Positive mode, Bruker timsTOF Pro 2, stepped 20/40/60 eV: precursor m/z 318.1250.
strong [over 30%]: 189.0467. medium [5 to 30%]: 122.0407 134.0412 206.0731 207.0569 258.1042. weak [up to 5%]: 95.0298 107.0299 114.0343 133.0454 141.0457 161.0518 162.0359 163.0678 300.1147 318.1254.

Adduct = [M+H]+
Formula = C16H16FN3O3
Smiles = O=C(O)CC(NC(=O)c1cnn(-c2ccccc2F)c1)C1CC1
Name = 3-cyclopropyl-3-{[1-(2-fluorophenyl)-1H-pyrazol-4-yl]formamido}propanoic acid
